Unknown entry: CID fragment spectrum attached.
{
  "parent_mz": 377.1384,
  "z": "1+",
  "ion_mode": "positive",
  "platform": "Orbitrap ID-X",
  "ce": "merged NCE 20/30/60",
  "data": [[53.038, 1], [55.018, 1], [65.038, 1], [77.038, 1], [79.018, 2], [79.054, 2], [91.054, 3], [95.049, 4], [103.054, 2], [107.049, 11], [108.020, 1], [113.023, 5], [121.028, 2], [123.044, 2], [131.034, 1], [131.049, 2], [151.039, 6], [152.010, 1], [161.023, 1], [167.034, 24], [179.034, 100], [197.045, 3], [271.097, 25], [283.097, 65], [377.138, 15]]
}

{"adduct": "[M+H]+", "formula": "C23H20O5", "smiles": "COc1cc(O)c(Cc2ccccc2O)c(O)c1C(=O)C=Cc1ccccc1"}
